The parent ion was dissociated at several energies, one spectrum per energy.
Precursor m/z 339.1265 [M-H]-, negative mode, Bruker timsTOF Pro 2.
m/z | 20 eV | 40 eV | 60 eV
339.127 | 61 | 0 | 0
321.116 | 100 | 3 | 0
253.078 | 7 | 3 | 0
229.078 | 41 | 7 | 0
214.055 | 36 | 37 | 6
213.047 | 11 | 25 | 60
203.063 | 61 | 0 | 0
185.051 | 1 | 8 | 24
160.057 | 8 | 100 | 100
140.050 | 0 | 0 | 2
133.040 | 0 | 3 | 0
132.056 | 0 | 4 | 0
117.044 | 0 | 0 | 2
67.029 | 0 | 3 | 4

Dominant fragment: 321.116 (C18H14FN4O-) at low energy, 160.057 (C10H7FN-) at high energy.
Q: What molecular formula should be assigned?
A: C18H17FN4O2
Q: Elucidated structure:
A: Cc1nc2cc(F)ccc2cc1C(=O)NC1CC(O)C1n1cccn1
